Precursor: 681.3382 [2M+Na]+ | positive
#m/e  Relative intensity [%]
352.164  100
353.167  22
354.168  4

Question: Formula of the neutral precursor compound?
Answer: C18H23N3O3
Question: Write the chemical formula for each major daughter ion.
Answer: 352.164 C18H23N3NaO3+
Question: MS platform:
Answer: Bruker timsTOF Pro 2
Question: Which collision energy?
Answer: 40 eV
Question: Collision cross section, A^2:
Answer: 263.2
